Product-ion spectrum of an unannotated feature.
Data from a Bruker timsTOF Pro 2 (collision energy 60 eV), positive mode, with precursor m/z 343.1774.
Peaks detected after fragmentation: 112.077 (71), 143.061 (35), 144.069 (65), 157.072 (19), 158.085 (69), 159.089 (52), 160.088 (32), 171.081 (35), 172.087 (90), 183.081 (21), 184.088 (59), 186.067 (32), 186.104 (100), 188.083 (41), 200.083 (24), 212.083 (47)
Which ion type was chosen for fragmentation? [M+H]+
Molecular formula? C18H22N4O3
Q: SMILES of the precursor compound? c12ncc(C(=O)OCC)c(N3CCN(C(C)=O)CC3)c1ccc(C)n2
